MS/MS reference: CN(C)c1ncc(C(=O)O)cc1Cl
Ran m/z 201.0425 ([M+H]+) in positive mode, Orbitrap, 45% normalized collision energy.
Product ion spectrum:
123.0313 (3) 141.0213 (4)[C6H6ClN2+] 142.0291 (3)[C6H7ClN2+] 155.0368 (3)[C7H8ClN2+] 156.9923 (5)[C6H4ClNO2+] 158.0002 (100)[C6H5ClNO2+] 185.0112 (8)[C7H6ClN2O2+] 186.0190 (26)[C7H7ClN2O2+] 199.0268 (15) 201.0424 (17)[C8H10ClN2O2+]
